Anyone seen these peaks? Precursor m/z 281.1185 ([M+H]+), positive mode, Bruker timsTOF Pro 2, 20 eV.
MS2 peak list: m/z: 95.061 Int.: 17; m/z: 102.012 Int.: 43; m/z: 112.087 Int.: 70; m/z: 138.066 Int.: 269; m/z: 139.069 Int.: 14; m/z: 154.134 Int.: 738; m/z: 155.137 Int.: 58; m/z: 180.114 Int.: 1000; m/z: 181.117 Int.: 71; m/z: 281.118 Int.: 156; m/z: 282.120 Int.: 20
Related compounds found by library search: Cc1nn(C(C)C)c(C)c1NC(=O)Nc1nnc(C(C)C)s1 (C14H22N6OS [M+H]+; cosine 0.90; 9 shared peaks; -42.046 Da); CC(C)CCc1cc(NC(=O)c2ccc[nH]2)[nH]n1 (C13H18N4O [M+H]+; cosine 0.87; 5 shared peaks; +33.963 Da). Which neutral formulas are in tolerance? C11H16N6OS (+2.1 ppm), C9H21N4O2PS (-3.8 ppm), C10H20N2O5S (+6.9 ppm); 27 CHNOPSFCl formulas within 10 ppm. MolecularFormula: C11H16N6OS. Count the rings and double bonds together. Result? 7. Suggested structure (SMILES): Cc1nn(C(C)C)c(C)c1NC(=O)Nc1nncs1.
